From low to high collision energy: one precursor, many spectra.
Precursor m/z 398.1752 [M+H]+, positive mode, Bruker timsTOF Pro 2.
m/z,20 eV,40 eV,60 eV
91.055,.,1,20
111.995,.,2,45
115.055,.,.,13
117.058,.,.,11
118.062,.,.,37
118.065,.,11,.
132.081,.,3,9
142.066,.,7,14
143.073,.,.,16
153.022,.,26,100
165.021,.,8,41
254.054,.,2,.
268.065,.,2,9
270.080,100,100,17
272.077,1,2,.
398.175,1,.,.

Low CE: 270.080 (C15H13ClN3+) most intense. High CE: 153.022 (C7H6ClN2+) most intense.
Q: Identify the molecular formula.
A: C21H24ClN5O
Q: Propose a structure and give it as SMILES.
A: CC(=O)N1CCN(Cc2ccccc2NCc2cn3cc(Cl)ccc3n2)CC1
Q: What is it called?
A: 1-[4-({2-[({6-chloroimidazo[1,2-a]pyridin-2-yl}methyl)amino]phenyl}methyl)piperazin-1-yl]ethan-1-one
